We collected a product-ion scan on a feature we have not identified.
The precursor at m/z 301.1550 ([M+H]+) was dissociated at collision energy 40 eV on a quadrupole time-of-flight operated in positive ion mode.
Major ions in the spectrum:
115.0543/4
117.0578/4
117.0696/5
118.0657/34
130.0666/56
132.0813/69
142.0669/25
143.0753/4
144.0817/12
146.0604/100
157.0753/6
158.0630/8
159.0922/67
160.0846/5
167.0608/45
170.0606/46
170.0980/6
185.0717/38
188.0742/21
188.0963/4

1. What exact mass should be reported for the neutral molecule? 300.1474
2. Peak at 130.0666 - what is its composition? C9H8N+
3. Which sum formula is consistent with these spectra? C17H20N2O3
4. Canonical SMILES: CC(C(=O)NC(Cc1c[nH]c2ccccc12)C(=O)O)C1CC1
